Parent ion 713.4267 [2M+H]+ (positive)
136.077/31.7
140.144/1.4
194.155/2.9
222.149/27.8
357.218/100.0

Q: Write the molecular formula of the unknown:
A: C21H28N2O3
Q: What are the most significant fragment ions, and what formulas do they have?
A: 357.218 C21H29N2O3+, 222.149 C13H20NO2+, 136.077 C8H10NO+
Q: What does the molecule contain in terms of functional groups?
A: amide, lactam, methoxy, benzene ring, piperidine
Q: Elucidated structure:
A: COc1ccccc1N1CC(C(=O)N2CCCC3CCCCC32)CC1=O
Q: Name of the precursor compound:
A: 4-(decahydroquinoline-1-carbonyl)-1-(2-methoxyphenyl)pyrrolidin-2-one
Q: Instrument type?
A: Bruker timsTOF Pro 2
Q: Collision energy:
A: 20/40/60 eV combined
Q: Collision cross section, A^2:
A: 272.1
